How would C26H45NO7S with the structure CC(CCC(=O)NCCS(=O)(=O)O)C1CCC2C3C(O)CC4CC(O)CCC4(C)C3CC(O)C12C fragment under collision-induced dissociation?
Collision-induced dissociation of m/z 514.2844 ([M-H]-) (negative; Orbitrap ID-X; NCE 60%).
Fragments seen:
strong (>30%): 514.284
medium (5-30%): 124.007 [C2H6NO3S-] 106.980 [C2H3O3S-] 79.957 [O3S-]
weak (<5%): 80.964 [HO3S-]
